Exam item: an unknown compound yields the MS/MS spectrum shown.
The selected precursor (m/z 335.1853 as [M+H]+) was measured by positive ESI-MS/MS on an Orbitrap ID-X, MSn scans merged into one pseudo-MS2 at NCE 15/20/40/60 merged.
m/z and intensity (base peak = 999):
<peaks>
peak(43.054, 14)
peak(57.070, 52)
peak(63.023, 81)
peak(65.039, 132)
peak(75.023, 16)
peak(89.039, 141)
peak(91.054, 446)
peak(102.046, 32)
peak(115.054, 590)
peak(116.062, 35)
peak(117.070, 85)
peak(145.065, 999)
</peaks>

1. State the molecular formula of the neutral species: C19H26O5
2. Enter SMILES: CCC(C)C(=O)Oc1cc(C)ccc1C1(COC(=O)C(C)C)CO1
